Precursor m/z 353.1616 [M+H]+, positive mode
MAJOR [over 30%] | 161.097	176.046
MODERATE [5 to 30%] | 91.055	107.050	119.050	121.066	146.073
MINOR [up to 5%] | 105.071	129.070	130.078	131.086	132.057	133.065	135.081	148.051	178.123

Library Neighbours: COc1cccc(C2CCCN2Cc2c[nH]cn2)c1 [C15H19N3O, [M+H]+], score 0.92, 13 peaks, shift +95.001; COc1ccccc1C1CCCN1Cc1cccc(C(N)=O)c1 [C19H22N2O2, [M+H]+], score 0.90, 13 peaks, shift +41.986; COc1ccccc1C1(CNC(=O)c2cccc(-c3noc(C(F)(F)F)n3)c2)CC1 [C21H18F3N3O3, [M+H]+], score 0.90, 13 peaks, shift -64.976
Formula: C19H20N4O3
Groups: amide, methoxy, benzene ring, pyridine, pyrrolidine, pyrazole
Smiles: COc1ccccc1C1CCCN1C(=O)c1cnc2c(cnn2C)c1O
Instrument: Bruker timsTOF Pro 2
Collision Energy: 40 eV
Ccs: 179.9
